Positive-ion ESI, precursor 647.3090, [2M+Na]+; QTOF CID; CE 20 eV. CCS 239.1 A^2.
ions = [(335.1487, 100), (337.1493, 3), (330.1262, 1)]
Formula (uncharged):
C17H20N4O2
